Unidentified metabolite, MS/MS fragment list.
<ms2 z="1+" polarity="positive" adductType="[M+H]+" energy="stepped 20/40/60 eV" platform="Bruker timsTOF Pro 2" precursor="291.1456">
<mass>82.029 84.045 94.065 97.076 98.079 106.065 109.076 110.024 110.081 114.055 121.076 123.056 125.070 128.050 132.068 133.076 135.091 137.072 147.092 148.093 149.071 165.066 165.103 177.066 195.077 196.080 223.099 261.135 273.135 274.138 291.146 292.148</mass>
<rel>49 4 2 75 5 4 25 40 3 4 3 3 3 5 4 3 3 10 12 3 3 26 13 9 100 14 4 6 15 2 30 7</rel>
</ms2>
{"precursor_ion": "C14H19N4O3+", "formula": "C14H18N4O3", "smiles": "C1CC(NC(=O)c2cc(C)no2)C(c2cnn(C)c2C)O1", "name": "N-[(2R,3S)-2-(1,5-dimethyl-1H-pyrazol-4-yl)oxolan-3-yl]-3-methyl-1,2-oxazole-5-carboxamide"}
